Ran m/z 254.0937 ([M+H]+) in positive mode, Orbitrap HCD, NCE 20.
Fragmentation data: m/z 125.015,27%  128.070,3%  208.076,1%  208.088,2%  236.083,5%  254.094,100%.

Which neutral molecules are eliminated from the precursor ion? H2O (water) to 236.083
Suggest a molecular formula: C13H16ClNO2
Suggested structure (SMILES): O=C(O)C1CCCN(Cc2ccccc2Cl)C1
